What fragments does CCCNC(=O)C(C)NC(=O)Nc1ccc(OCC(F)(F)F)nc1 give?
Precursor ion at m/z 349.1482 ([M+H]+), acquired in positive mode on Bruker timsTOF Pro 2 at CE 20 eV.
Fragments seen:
290.075 139 C11H11F3N3O3+
262.081 125 C10H11F3N3O2+
219.038 608 C8H6F3N2O2+
193.059 77 C7H8F3N2O+
157.098 115 C7H13N2O2+
131.119 999 C6H15N2O+
CCS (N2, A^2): 185.0
